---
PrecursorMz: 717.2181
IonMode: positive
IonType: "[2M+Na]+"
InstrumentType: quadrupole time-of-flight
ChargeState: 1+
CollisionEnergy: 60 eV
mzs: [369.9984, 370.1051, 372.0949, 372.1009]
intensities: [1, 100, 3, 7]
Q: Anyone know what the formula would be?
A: C16H18ClN5O2
